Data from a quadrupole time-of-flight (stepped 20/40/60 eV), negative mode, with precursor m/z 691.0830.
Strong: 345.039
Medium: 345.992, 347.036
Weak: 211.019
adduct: [2M-H]-
formula: C16H14N2O3S2
smiles: Cc1ccc(NC(=O)c2ccc3sccc3c2)cc1S(N)(=O)=O
